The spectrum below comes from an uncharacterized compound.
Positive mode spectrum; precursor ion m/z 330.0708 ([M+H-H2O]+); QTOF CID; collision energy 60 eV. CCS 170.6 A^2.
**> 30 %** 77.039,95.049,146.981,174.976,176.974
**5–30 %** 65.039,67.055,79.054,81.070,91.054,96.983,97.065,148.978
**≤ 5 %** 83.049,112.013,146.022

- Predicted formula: C15H16ClF2NO4
- SMILES: O=C(NCC(C(=O)O)C1CCOCC1)c1ccc(F)c(Cl)c1F
